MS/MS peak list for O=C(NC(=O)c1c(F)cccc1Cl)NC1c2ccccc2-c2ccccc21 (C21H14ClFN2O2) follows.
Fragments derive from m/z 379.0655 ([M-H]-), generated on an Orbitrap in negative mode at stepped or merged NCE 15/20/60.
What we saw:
|mass|abundance|
|-----|-----|
|41.9981|1.00|
|206.0601|0.91|
|359.0574|0.82|
|316.0518|0.67|
|379.0640|0.58|
|180.0811|0.29|
